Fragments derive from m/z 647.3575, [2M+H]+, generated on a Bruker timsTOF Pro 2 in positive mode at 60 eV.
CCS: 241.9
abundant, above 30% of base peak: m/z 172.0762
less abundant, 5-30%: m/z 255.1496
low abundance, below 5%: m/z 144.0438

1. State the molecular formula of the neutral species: C18H21N5O
2. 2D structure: CCn1cc(C(=O)N2CCCC2Cn2ccnn2)c2ccccc21
